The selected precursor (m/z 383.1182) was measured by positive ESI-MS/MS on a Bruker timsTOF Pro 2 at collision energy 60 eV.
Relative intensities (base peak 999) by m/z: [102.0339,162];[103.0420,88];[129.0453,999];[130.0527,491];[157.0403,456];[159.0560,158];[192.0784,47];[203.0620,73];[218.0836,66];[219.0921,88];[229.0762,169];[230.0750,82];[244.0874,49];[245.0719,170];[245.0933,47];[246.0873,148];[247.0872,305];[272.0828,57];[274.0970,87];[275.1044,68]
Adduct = [M+H]+
Neutral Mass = 382.1100
Precursor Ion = C19H19N4O3S+
Fragments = 274.0970 C17H12N3O+; 272.0828 C17H10N3O+; 245.0719 C16H9N2O+; 244.0874 C16H10N3+; 159.0560 C9H7N2O+; 157.0403 C9H5N2O+; 130.0527 C8H6N2+; 129.0453 C8H5N2+
Formula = C19H18N4O3S
Rdbe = 13
Groups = amide, sulfonamide, benzene ring, pyridine
Smiles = CN(C)S(=O)(=O)c1ccc2c(c1)N(C(=O)c1ccnc3ccncc13)CC2
